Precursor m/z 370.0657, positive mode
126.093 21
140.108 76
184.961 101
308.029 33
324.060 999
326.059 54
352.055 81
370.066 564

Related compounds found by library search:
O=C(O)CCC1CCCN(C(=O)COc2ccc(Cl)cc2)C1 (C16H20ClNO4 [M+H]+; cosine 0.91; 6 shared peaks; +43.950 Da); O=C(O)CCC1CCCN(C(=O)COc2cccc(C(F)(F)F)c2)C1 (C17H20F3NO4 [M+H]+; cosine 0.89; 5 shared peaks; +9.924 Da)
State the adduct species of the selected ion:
[M+H]+
Candidate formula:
C16H20BrNO4
Index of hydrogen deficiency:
7
What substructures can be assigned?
carboxylic acid; amide; benzene ring; piperidine; aryl bromide
Putative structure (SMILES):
O=C(O)CCC1CCCN(C(=O)COc2ccc(Br)cc2)C1
Which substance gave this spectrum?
3-{1-[2-(4-bromophenoxy)acetyl]piperidin-3-yl}propanoic acid
MS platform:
Bruker timsTOF Pro 2
Which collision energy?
20 eV
Collision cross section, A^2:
180.4
